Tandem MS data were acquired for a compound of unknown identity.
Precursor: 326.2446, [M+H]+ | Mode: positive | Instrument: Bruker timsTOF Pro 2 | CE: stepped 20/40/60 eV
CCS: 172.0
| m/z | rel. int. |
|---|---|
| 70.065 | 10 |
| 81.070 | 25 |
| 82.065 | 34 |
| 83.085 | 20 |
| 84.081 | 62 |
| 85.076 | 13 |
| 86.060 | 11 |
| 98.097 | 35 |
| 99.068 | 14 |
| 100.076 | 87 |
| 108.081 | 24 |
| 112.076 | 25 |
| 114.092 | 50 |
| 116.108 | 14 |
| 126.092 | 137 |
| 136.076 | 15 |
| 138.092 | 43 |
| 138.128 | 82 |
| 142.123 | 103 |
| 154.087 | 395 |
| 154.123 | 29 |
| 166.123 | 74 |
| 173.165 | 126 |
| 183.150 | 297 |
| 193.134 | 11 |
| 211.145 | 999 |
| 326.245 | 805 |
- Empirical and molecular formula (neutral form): C17H31N3O3
- Structure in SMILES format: CN(CCN1CCOC(C)(C)C1)C(=O)CC1CCCCNC1=O
